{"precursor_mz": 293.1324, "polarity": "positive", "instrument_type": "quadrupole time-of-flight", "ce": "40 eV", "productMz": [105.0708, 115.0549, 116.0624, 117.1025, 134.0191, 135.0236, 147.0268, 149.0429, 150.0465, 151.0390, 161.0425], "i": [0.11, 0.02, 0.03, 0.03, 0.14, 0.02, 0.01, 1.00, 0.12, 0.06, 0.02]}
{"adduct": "[M+H]+", "formula": "C15H20N2O2S", "smiles": "Cc1ccc2c(c1)SC(C(=O)NCC(=O)NC(C)C)C2", "name": "2-[(6-methyl-2,3-dihydro-1-benzothiophen-2-yl)formamido]-N-(propan-2-yl)acetamide"}
